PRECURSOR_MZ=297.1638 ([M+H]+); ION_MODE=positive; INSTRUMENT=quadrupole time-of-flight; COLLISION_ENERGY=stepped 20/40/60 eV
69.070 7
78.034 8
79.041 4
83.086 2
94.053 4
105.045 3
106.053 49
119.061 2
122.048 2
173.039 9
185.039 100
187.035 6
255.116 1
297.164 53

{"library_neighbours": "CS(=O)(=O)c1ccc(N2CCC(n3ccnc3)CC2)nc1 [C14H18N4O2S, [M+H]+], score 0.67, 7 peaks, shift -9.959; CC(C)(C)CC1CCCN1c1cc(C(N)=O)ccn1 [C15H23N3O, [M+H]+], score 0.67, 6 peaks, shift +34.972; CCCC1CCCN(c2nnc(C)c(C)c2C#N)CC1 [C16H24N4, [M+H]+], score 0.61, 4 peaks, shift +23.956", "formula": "C15H24N2O2S", "precursor_ion": "C15H25N2O2S+", "rdbe": "5", "smiles": "c1cc(N2CC(C(C)C)C2C(C)C)ncc1S(C)(=O)=O"}
